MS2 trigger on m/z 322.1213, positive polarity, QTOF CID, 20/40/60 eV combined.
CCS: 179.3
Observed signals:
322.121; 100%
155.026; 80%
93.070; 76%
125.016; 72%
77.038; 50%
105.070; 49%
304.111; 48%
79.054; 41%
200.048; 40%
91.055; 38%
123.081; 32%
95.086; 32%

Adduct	[M+H-H2O]+
Formula	C17H22ClNO4
Name	rac-2-(4-chloro-2-methylphenoxy)-N-{[(1R,2S,4R,5S,6R)-5,6-dihydroxybicyclo[2.2.1]heptan-2-yl]methyl}acetamide
Smiles	Cc1cc(Cl)ccc1OCC(=O)NCC1CC2CC1C(O)C2O
